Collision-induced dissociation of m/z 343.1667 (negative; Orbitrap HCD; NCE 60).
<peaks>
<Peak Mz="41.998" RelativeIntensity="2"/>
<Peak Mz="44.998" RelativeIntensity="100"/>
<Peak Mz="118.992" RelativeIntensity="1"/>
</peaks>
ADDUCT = [M+HCOO]-
FORMULA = C18H22N2O2
RDBE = 9
SMILES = Cc1noc(C)c1CNC(=O)CC1CCCc2ccccc21
